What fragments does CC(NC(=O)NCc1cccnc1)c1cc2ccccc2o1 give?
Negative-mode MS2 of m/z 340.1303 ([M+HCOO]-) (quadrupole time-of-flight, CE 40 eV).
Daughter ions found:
BIG PEAKS [over 30%]: m/z 160.077 [C10H10NO-]
MID-SIZE PEAKS [5 to 30%]: m/z 119.050 [C8H7O-] 188.082
SMALL PEAKS [up to 5%]: m/z 117.034 [C8H5O-] 96.033
